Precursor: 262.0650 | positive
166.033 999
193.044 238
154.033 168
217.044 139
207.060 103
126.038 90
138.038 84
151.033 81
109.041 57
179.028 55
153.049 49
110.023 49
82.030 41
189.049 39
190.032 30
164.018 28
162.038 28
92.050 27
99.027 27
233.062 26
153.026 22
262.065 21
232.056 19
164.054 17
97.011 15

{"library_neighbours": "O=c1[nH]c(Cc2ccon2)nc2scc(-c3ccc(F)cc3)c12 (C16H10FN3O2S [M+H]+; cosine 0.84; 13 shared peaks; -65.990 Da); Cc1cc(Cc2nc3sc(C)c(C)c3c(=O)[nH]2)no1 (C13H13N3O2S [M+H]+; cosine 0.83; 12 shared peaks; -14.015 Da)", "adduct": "[M+H]+", "formula": "C12H11N3O2S", "rdbe": "9", "smiles": "c1(Cc2ccon2)nc2sc(C)c(C)c2c(=O)[nH]1", "instrument": "Bruker timsTOF Pro 2", "collision_energy": "40 eV", "ccs": "153.2"}
